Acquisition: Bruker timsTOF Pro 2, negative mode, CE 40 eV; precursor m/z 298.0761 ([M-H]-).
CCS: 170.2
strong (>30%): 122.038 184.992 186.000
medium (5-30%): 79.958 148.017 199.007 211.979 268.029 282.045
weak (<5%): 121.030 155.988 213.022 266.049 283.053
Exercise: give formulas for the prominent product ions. 282.045 C12H12NO5S-, 268.029 C11H10NO5S-, 266.049 C12H12NO4S-, 199.007 C8H7O4S-, 184.992 C7H5O4S-, 148.017 C8H4O3-, 122.038 C7H6O2-, 79.958 O3S-. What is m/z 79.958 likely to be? O3S-. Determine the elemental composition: C13H17NO5S. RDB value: 6. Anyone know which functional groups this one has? carboxylic acid, methoxy, sulfonamide, benzene ring. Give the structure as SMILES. C=CC(C)NS(=O)(=O)c1ccc(OC)c(CC(=O)O)c1.
